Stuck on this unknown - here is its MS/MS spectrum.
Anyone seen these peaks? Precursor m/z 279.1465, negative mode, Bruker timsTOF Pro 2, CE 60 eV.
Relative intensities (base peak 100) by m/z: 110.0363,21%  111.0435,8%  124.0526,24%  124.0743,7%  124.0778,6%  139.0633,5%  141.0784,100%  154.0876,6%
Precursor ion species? [M-H]-
Product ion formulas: 141.0784 C5H9N4O-, 124.0526 C5H6N3O-, 110.0363 C4H4N3O-
Which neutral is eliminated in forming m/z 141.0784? C8H10O2
Which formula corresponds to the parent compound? C13H20N4O3
Report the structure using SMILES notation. O=C(NCCCc1nc(=O)[nH][nH]1)C1OCC2CCCC21
